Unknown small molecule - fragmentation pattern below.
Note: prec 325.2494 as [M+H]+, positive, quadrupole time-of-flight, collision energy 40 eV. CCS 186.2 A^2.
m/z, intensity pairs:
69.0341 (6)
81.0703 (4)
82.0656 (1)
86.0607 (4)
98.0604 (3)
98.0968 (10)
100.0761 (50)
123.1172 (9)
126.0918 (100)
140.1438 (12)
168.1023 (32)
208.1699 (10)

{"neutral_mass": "324.2413", "precursor_ion": "C18H33N2O3+", "fragments": "168.1023 C9H14NO2+; 126.0918 C7H12NO+; 100.0761 C5H10NO+", "formula": "C18H32N2O3", "rdbe": "4", "groups": "amide; lactam; alcohol", "smiles": "C1(C)(C)CCCC(O)(CNC(=O)CC(C)N2CCCCC2=O)C1"}
